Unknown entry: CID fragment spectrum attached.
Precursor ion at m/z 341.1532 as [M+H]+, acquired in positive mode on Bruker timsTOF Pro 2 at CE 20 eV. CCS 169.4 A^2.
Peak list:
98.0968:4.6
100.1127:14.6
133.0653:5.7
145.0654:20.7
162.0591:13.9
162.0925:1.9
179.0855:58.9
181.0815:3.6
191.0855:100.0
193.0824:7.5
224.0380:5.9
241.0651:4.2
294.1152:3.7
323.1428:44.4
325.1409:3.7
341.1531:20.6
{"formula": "C16H24N2O4S", "smiles": "CC1CCCCN1S(=O)(=O)NCC(Cc1ccccc1)C(=O)O"}
